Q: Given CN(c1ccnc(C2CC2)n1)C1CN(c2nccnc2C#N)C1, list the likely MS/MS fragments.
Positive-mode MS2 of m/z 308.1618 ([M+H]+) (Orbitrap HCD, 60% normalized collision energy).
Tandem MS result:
Strong, above 30% of base peak: 135.0915 | Medium, 5-30%: 68.0491 [C4H6N+]; 176.1183 [C10H14N3+] | Weak, below 5%: 69.0332; 80.0491; 82.0648; 94.0648; 159.0667 [C8H7N4+]; 174.1025 [C10H12N3+]
